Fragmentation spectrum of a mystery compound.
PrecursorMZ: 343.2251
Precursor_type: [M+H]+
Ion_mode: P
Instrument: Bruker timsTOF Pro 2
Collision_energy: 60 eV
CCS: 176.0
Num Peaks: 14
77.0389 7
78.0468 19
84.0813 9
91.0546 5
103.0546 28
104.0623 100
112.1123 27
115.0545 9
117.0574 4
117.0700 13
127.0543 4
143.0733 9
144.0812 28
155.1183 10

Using [M+H]+, the arithmetic 343.2251 - 1.0073 gives 342.2178 Da for M.
Entry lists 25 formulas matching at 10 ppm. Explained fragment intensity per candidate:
C15H27FN6O2 -0.4 ppm, 85%
C16H31N4O2P -1.9 ppm, 85%
C18H26N6O +3.0 ppm, 100%
C22H30O3 -4.9 ppm, 68%
C15H30N6OS -6.9 ppm, 82%
Final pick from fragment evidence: C18H26N6O, at +3.0 ppm, RDBE 9.
What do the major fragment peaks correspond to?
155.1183 C8H15N2O+, loss of C10H12N4
112.1123 C7H14N+, loss of C11H13N5O
104.0623 C8H8+, loss of C10H19N6O
103.0546 C8H7+, loss of C10H20N6O
84.0813 C5H10N+, loss of C13H17N5O; tetrahydropyridinium (piperidine type)
78.0468 C6H6+, loss of C12H21N6O
77.0389 C6H5+, loss of C12H22N6O; phenyl
Annotated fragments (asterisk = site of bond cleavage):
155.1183 *C(=O)NC1CCN(CC)CC1
112.1123 *C1CCN(CC)CC1
104.0623 *c1ccc(C(*)C)cc1
103.0546 *c1ccc(C(*)C)cc1
Identified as 3-(1-ethylpiperidin-4-yl)-1-{1-[4-(1H-1,2,3-triazol-1-yl)phenyl]ethyl}urea (C18H26N6O); SMILES: CCN1CCC(NC(=O)NC(C)c2ccc(-n3ccnn3)cc2)CC1
